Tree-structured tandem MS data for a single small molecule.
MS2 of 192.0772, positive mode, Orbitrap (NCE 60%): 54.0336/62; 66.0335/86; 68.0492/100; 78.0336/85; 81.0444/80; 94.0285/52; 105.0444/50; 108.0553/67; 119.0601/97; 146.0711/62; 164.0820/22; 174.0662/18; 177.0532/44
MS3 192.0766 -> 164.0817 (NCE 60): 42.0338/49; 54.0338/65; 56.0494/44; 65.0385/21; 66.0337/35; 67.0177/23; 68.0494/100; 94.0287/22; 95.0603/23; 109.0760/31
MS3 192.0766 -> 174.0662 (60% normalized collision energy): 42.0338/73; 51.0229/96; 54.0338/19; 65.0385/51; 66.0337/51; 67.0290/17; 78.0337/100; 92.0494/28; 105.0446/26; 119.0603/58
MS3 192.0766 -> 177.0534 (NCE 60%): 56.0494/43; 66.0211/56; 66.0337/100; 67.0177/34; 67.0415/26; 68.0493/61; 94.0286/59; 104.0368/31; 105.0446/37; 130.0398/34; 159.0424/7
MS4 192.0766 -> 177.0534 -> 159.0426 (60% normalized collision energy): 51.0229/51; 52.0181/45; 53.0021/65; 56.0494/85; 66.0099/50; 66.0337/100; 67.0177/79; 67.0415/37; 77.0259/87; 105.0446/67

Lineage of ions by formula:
C9H10N3O2+ -(CO)-> C8H10N3O+
C9H10N3O2+ -(H2O)-> C9H8N3O+
C9H10N3O2+ -(CH3)-> C8H7N3O2+ -(H2O)-> C8H5N3O+
Question: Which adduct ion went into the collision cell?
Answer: [M+H]+
Question: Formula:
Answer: C9H9N3O2
Question: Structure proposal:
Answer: Cc1cc2ncc(C(=O)O)c(C)n2n1
